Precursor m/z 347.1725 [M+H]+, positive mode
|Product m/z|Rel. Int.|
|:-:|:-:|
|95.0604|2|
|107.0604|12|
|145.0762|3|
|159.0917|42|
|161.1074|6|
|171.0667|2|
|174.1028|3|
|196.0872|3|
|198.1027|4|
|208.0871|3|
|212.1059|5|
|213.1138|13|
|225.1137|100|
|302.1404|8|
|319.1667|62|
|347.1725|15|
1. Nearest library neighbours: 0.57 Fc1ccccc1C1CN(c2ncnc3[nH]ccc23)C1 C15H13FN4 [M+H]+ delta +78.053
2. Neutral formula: C18H18N8
3. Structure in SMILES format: c1ccc(NCC2CCN(c3nc4ccccc4n4nnnc34)C2)nc1
4. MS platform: Orbitrap ID-X
5. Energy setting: NCE 20%
